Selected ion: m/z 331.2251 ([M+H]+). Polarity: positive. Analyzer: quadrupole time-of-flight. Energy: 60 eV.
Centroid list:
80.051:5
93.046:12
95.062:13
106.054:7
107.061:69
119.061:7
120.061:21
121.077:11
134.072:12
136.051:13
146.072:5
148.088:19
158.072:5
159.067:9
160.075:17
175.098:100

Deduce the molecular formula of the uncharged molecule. C17H26N6O. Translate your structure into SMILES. Cn1ccnc1C(NC(=O)N1CCCC(C)(C)C1)c1nccn1C.
